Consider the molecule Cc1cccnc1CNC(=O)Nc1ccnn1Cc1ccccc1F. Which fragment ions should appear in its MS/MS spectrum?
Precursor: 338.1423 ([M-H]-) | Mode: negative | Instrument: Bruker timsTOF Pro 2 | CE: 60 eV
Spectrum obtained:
{"mz": [92.0255,116.0513,116.0562,140.0506,141.0448,142.0663,168.0557,170.0718],
 "rel_int": [3,31,6,92,13,100,51,37],
 "ion": ["C4H2N3-","","","C10H6N-","","C10H8N-","C10H6N3-","C10H8N3-"]}
Ion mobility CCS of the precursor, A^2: 182.9
